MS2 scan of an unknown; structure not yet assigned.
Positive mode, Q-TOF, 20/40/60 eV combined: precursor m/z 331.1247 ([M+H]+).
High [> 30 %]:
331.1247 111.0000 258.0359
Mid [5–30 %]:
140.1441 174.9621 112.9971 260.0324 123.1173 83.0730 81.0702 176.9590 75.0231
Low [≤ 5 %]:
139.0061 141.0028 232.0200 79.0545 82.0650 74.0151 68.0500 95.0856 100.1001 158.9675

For [M+H]+ the neutral molecule weighs 331.1247 - 1.0073 = 330.1174.
Formula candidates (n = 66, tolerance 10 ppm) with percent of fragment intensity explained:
C13H17ClF2N6 +0.9 ppm, 81%
C15H23ClN2O2S +1.7 ppm, 81%
C13H19FN4O3S +3.7 ppm, 82%
Both C15H23ClN2O2S and C13H19FN4O3S annotate the same product ions, yet the formula is C15H23ClN2O2S (+1.7 ppm, RDBE 5).
Assigned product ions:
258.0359 C11H13ClNO2S+, loss of C4H11N
174.9621 C6H4ClO2S+, loss of C9H20N2
140.1441 C9H18N+, loss of C6H6ClNO2S
123.1173 C9H15+, loss of C6H9ClN2O2S
111.0000 C6H4Cl+, loss of C9H20N2O2S
83.0730 C5H9N+, loss of C10H15ClNO2S
81.0702 C6H9+, loss of C9H15ClN2O2S
Annotated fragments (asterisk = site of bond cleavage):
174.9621 *S(=O)(=O)c1ccc(Cl)cc1
140.1441 *C1CC(C)(C)NC(C)(C)C1
111.0000 *c1ccc(Cl)cc1
Solution: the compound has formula C15H23ClN2O2S and SMILES CC1(C)CC(NS(=O)(=O)c2ccc(Cl)cc2)CC(C)(C)N1.
